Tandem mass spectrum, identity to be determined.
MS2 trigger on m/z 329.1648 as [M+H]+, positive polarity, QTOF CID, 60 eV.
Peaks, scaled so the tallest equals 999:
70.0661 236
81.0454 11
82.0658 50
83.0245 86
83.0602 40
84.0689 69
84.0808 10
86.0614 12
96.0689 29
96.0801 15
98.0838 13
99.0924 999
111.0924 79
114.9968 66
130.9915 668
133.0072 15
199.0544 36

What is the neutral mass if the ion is [M+H]+? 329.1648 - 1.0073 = 328.1575 Da.
Of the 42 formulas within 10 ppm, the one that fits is C14H24N4O3S (+1.9 ppm, RDBE 5).
Diagnostic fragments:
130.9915 C3H3N2O2S+, loss of C11H22N2O
114.9968 C3H3N2OS+, loss of C11H22N2O2
111.0924 C6H11N2+, loss of C8H14N2O3S
99.0924 C5H11N2+, loss of C9H14N2O3S
84.0689 C4H8N2+, loss of C10H17N2O3S
82.0658 C5H8N+, loss of C9H17N3O3S
70.0661 C4H8N+, loss of C10H17N3O3S
Substructures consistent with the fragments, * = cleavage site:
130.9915 *n1cc(S(*)(=O)=O)cn1
111.0924 *CC1CN(*)CCN1C
99.0924 *C1CN(*)CCN1C
ID: CN1CCN(S(=O)(=O)c2cnn(C3CCCC3)c2)CC1CO  FORMULA: C14H24N4O3S
Stereochemistry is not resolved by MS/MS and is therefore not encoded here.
